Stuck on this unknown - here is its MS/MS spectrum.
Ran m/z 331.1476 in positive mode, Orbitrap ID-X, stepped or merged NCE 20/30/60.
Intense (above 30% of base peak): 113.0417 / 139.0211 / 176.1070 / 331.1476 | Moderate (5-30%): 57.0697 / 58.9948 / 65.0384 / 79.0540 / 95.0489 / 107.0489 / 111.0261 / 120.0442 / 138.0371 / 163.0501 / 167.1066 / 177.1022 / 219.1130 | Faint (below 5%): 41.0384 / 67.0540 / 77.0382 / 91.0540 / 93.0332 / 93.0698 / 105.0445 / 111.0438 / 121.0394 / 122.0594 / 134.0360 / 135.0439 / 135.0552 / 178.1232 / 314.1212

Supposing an [M+H]+ ion, M works out to 331.1476 - 1.0073 = 330.1403 Da.
Got 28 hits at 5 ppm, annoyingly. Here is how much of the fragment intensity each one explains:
C18H22N2O2S +0.4 ppm, 100%
C13H23ClN6S +3.0 ppm, 80%
C15H23FN2O3S -3.1 ppm, 100%
C16H27O3PS -4.6 ppm, 69%
Tied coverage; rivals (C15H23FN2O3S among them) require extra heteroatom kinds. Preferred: C18H22N2O2S, +0.4 ppm, RDBE 9.
Fragment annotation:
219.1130 C12H15N2O2+, loss of C6H8S
176.1070 C11H14NO+, loss of C7H9NOS
163.0501 C8H7N2O2+, loss of C10H16S
139.0211 C7H7OS+, loss of C11H16N2O
120.0442 C7H6NO+, loss of C11H17NOS
113.0417 C6H9S+, loss of C12H14N2O2
57.0697 C4H9+, loss of C14H14N2O2S; butyl cation
Which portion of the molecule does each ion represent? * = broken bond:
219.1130 *C(=O)NN=Cc1cccc(OCCCC)c1
176.1070 *N=Cc1cccc(OCCCC)c1
163.0501 *Oc1cccc(C=NNC(*)=O)c1
139.0211 *C(=O)c1csc(C)c1C
Matched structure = N'-(3-butoxybenzylidene)-4,5-dimethyl-3-thiophenecarbohydrazide, C18H22N2O2S, c1ccc(C=NNC(=O)c2csc(C)c2C)cc1OCCCC
